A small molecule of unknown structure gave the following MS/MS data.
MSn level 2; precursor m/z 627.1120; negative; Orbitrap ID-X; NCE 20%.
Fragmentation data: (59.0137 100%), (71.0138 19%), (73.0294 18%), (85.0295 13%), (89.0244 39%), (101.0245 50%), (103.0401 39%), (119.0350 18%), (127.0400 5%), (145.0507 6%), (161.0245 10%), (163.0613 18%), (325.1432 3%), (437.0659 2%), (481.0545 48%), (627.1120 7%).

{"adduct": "[M-H]-", "formula": "C33H24O13", "groups": "phenol; alcohol; glycoside; benzene ring", "smiles": "c1(=O)ccc2ccc(Oc3cc4ccc(O)c(-c5c(OC6OC(C)C(O)C(O)C6O)ccc6ccc(=O)oc56)c4oc3=O)cc2o1", "name": "Edgeworoside A", "main_family": "Thymelaeaceae"}
